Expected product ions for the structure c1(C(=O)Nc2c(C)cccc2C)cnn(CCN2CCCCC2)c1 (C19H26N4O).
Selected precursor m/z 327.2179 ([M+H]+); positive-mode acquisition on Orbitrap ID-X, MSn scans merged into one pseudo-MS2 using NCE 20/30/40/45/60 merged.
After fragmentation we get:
41.0386,0.06 = C3H5+; 44.0494,0.03 = C2H6N+; 55.0541,0.05 = C4H7+; 56.0494,0.09 = C3H6N+; 69.0697,0.10 = C5H9+; 84.0806,0.06 = C5H10N+; 112.1119,1.00 = C7H14N+; 327.2180,0.43 = C19H27N4O+
